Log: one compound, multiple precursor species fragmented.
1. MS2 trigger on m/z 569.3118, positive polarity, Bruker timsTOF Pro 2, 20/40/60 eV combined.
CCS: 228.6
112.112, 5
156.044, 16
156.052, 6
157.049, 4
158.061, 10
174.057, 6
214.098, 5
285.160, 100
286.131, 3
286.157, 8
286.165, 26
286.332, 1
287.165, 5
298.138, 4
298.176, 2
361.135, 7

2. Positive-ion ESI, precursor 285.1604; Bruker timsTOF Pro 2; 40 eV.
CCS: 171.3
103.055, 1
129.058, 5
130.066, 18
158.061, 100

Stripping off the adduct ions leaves 284.1523 from 569.3118 as [2M+H]+, 284.1531 from 285.1604 as [M+H]+.
{"formula": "C17H20N2O2", "fragments": "from the [M+H]+ precursor, 158.061 C10H8NO+; 130.066 C9H8N+; 129.058 C9H7N+", "smiles": "CC1CC(CO)CCN1C(=O)c1cccc2ncccc12", "name": "[(2S,4S)-2-methyl-1-(quinoline-5-carbonyl)piperidin-4-yl]methanol"}
